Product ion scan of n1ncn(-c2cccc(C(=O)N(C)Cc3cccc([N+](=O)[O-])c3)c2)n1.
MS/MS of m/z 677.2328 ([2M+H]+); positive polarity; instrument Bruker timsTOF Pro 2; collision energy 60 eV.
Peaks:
89.039  27 / 90.047  100 / 117.045  60 / 136.040  999 / 145.040  432
158.072  117 / 234.079  58 / 280.073  37
Collision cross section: 238.5
